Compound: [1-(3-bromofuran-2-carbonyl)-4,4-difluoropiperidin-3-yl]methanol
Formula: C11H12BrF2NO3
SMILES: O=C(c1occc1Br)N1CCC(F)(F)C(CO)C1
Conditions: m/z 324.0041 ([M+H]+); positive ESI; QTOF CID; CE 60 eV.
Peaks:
pk 116.9337 50 = C3H2Br+
pk 128.9339 13 = C4H2Br+
pk 144.9284 15 = C4H2BrO+
pk 172.9234 100 = C5H2BrO2+
Collision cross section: 153.8
